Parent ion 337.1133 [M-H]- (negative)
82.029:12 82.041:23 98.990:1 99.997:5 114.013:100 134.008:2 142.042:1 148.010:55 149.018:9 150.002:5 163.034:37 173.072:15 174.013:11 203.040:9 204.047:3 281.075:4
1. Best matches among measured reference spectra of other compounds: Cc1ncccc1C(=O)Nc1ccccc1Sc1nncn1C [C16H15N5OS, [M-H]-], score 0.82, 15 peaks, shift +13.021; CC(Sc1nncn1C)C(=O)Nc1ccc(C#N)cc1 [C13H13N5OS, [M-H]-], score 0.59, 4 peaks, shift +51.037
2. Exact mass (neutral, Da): 338.1201
3. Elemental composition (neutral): C18H18N4OS
4. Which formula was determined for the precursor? C18H17N4OS-
5. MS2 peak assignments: 174.013 C8H4N3S-, 114.013 C3H4N3S-, 82.041 C3H4N3-
6. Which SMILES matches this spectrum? Cc1cc(C)cc(C(=O)Nc2ccccc2Sc2nncn2C)c1
7. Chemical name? 3,5-dimethyl-N-{2-[(4-methyl-4H-1,2,4-triazol-3-yl)sulfanyl]phenyl}benzamide
8. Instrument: Bruker timsTOF Pro 2
9. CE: 40 eV
10. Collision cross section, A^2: 184.3
